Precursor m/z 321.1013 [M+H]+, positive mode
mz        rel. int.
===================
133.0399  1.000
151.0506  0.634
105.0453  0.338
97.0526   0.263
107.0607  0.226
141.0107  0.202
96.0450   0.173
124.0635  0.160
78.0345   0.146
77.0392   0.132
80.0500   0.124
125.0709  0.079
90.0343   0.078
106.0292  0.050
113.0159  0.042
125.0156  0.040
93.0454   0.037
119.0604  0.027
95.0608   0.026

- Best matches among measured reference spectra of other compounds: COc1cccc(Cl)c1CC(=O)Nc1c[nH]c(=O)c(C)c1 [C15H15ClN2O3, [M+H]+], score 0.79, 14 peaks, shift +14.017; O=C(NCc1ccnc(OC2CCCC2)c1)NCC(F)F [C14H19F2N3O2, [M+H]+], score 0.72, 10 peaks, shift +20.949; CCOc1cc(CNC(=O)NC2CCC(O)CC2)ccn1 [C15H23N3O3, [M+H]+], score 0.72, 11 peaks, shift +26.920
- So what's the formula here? C16H17ClN2O3
- Give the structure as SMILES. c1(OCC)c(Cl)cccc1CC(=O)Nc1c[nH]c(=O)c(C)c1
- MS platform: Bruker timsTOF Pro 2
- Collision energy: 60 eV
